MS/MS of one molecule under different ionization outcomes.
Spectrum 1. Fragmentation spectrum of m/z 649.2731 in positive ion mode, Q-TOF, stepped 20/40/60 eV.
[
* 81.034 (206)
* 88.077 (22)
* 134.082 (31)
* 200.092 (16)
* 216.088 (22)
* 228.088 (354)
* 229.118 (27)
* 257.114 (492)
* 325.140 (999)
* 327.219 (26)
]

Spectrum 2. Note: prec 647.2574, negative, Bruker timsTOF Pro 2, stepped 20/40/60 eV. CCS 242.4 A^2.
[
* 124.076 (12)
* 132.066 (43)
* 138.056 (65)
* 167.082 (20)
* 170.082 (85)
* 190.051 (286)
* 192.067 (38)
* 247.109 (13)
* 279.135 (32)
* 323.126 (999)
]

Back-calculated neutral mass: 324.1329 from 649.2731 as [2M+H]+, 324.1323 from 647.2574 as [2M-H]-.
formula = C15H20N2O6
fragments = from the [2M-H]- precursor, 323.126 C15H19N2O6-, 190.051 C10H8NO3-, 170.082 C8H12NO3-, 138.056 C7H8NO2-, 132.066 C5H10NO3-
smiles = C(c1ccco1)N1CC(C(=O)N(CCOC)CC(=O)O)CC1=O
